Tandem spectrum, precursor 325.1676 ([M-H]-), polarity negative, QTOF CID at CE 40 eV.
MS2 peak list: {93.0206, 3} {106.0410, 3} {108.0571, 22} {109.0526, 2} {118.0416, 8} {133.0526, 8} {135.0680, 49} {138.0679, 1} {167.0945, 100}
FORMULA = C18H22N4O2
GROUPS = amide; methoxy; benzene ring; pyrrolidine
SMILES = [nH]1ncnc1C1CC(OC)CN1C(=O)CCC=Cc1ccccc1
NAME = 1-[(2S,4R)-4-methoxy-2-(1H-1,2,4-triazol-5-yl)pyrrolidin-1-yl]-5-phenylpent-4-en-1-one
